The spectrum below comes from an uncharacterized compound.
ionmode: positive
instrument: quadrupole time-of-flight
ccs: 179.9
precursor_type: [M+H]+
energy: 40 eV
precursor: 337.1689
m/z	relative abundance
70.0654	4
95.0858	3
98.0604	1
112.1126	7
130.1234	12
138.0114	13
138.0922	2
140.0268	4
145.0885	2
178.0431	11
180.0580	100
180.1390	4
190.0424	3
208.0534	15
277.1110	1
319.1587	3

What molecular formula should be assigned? C18H25ClN2O2. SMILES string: CC(O)CC1CCCN1C(=O)C1CCN(c2ccccc2Cl)C1.
